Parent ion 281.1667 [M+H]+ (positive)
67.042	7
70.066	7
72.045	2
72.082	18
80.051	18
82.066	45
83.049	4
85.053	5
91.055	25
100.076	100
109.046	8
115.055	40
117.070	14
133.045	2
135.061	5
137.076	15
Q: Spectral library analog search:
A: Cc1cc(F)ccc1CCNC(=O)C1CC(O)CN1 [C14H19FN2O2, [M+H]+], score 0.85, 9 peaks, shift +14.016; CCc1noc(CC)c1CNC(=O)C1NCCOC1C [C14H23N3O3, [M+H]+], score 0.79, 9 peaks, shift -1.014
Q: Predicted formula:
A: C15H21FN2O2
Q: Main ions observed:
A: 100.076 C5H10NO+; 82.066 C5H8N+; 72.082 C4H10N+
Q: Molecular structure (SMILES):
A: Cc1cc(F)ccc1CCNC(=O)C1NCCOC1C
Q: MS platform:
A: Bruker timsTOF Pro 2
Q: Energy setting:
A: 60 eV
